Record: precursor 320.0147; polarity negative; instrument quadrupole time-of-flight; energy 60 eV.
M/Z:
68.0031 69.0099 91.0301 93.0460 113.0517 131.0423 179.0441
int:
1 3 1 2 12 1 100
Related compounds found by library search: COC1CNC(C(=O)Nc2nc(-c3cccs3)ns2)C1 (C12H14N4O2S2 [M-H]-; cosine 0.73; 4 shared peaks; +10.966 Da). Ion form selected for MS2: [M-H]-. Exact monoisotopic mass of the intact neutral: 321.0217. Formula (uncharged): C11H10F3N3OS2. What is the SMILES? CC(C)(C(=O)Nc1nc(-c2ccsc2)ns1)C(F)(F)F.
